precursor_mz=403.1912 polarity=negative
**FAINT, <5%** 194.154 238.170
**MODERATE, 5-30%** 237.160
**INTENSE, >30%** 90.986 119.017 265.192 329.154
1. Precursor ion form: [M+HCOO]-
2. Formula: C17H30N2O4S
3. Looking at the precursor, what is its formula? C18H31N2O6S-
4. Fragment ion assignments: 329.154 C15H25N2O4S-; 265.192 C15H25N2O2-; 237.160 C13H21N2O2-; 119.017 C4H7O2S-; 90.986 C2H3O2S-
5. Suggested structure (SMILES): N(CC1CCC(CNC(=O)C2CCCS2(=O)=O)CC1)C(=O)CCC
6. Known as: 1,1-dioxo-N-{[(1r,4r)-4-(butanamidomethyl)cyclohexyl]methyl}-1lambda6-thiolane-2-carboxamide
7. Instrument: Bruker timsTOF Pro 2
8. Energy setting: 40 eV
9. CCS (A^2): 200.7
